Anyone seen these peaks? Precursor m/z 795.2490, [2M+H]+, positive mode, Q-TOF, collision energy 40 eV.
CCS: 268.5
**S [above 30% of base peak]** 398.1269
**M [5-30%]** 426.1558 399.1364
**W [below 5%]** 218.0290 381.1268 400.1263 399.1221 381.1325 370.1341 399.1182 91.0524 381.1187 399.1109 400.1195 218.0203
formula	C19H19N5O3S
smiles	COc1ccc(-c2nc(C(=O)N3CCN(c4cnn(C)c4)C(=O)C3)cs2)cc1
